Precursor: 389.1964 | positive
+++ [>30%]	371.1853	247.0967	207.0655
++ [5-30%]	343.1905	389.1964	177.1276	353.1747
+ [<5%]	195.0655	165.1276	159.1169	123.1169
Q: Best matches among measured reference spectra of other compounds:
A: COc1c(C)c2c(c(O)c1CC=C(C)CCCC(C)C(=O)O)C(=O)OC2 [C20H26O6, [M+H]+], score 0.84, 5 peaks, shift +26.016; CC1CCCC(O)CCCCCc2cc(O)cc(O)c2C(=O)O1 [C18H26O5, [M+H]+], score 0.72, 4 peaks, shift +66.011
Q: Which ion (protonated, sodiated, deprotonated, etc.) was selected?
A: [M+H]+
Q: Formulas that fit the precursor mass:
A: C14H30ClFN4O5 (+0.6 ppm), C13H22F2N10O2 (-1.0 ppm), C22H28O6 (+1.4 ppm), C18H32F4S2 (+2.5 ppm), C14H32N2O8S (+3.1 ppm); 45 CHNOPSFCl formulas within 5 ppm
Q: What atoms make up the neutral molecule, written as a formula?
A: C22H28O6
Q: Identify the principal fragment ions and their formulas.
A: 371.1853 C22H27O5+, 343.1905 C21H27O4+, 247.0967 C14H15O4+, 207.0655 C11H11O4+, 177.1276 C12H17O+
Q: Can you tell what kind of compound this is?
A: Terpene lactones
Q: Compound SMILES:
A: c1(C)c2c(c(O)c(CC=C(C)CCC=C(C)CCC(=O)O)c1OC)C(=O)OC2
Q: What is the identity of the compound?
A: Mycophenolic acid IV
Q: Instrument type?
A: Orbitrap ID-X
Q: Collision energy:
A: NCE 15%
